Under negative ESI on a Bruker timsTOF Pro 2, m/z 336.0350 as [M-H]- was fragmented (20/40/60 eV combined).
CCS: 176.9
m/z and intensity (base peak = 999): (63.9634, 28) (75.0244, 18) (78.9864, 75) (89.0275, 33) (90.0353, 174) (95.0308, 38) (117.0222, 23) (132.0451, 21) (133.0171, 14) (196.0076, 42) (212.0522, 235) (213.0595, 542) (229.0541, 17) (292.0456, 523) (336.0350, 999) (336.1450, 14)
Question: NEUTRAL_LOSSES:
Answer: CO2 (carbon dioxide) to 292.0456
Question: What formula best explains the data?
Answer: C15H12FNO5S
Question: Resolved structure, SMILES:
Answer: CS(=O)(=O)c1cc(NC(=O)c2cccc(F)c2)cc(C(=O)O)c1
Question: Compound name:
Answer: 3-(3-fluorobenzamido)-5-methanesulfonylbenzoic acid
